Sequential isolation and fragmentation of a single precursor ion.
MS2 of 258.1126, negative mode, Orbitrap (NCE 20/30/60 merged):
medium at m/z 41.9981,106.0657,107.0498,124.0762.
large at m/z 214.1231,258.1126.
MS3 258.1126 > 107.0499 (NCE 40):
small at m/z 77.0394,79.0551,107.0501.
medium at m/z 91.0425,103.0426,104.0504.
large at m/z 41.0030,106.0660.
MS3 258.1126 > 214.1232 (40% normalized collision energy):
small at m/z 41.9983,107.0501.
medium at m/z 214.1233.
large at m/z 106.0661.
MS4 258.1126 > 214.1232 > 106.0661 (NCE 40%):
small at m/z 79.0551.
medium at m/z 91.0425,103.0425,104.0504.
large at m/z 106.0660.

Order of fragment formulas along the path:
C15H16NO3- -(C8H9NO2)-> C7H7O-
C15H16NO3- -(CO2)-> C14H16NO- -(C7H8O)-> C7H8N-
Q: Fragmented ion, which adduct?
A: [M-H]-
Q: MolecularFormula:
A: C15H17NO3
Q: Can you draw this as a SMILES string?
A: Cc1ccc(NC(=O)C2C3CCCC32)cc1C(=O)O
